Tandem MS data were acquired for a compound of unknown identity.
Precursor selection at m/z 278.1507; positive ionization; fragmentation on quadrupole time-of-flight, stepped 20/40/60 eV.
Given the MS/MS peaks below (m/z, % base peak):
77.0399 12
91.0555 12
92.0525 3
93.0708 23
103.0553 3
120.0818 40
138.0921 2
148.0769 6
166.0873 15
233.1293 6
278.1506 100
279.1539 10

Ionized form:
[M+H]+
What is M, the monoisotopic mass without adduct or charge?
277.1426
Precursor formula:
C14H20N3O3+
Q: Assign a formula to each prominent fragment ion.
148.0769 C9H10NO+, 120.0818 C8H10N+, 91.0555 C7H7+
What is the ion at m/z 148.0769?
C9H10NO+
What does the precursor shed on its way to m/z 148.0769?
C5H10N2O2
What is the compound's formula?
C14H19N3O3
Unsaturation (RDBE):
7
Which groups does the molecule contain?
amide, alcohol, pyridine, pyrrolidine
Report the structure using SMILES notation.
CC(C)c1cccc(C(=O)N2CCC(O)(C(N)=O)C2)n1
Identify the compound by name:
3-hydroxy-1-[6-(propan-2-yl)pyridine-2-carbonyl]pyrrolidine-3-carboxamide
